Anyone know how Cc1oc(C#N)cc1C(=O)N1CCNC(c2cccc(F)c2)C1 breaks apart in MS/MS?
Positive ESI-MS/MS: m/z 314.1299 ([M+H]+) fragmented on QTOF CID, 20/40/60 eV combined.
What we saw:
m/z=81.070, I=5
m/z=109.065, I=4
m/z=110.097, I=2
m/z=134.024, I=100 C7H4NO2+
m/z=134.097, I=4
m/z=138.072, I=4 C8H9FN+
m/z=138.092, I=4
m/z=155.119, I=3
m/z=177.066, I=63 C9H9N2O2+
m/z=297.104, I=19 C17H14FN2O2+
m/z=314.131, I=10 C17H17FN3O2+
